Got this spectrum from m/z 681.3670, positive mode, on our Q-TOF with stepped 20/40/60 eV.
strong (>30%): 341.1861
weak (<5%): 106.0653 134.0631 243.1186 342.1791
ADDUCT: [2M+H]+
FORMULA: C20H24N2O3
SMILES: O=C(CCc1cccnc1)Nc1ccc(OCC2CCOCC2)cc1
NAME: N-{4-[(oxan-4-yl)methoxy]phenyl}-3-(pyridin-3-yl)propanamide
